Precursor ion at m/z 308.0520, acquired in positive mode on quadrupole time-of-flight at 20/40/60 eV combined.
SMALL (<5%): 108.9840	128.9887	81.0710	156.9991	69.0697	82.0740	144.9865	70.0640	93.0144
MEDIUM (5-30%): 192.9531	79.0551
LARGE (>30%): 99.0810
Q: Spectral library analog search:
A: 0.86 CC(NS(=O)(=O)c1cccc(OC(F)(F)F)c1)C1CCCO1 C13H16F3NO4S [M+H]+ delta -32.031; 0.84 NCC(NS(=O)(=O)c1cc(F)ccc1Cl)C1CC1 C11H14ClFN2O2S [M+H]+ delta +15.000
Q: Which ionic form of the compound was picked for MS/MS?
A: [M+H]+
Q: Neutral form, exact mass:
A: 307.0445
Q: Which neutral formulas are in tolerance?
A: C12H15ClFNO3S (+0.7 ppm), C21H9NS (-2.8 ppm), C7H11Cl2N9O (-5.3 ppm), C14H3F2N7 (+9.5 ppm); 69 CHNOPSFCl formulas within 10 ppm
Q: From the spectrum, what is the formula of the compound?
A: C12H15ClFNO3S
Q: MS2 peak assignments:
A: 192.9531 C6H3ClFO2S+, 108.9840 C6H2Cl+, 99.0810 C6H11O+
Q: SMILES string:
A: N(C(C)C1CCCO1)S(=O)(=O)c1c(F)cccc1Cl
